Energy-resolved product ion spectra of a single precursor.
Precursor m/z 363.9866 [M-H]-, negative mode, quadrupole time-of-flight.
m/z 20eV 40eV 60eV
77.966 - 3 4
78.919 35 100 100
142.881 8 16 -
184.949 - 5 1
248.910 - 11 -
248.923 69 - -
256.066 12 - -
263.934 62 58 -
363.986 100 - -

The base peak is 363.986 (C12H15BrNO5S-) when the collision energy is low and 78.919 (Br-) when it is high.
1. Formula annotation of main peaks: 263.934 C7H7BrNO3S-; 256.066 C11H14NO4S-; 248.923 C7H6BrO3S-; 248.910 C6H4BrNO3S-; 78.919 Br-
2. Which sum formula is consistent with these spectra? C12H16BrNO5S
3. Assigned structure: S(=O)(=O)(NC(C(=O)O)C(C)C)c1ccc(OC)cc1Br
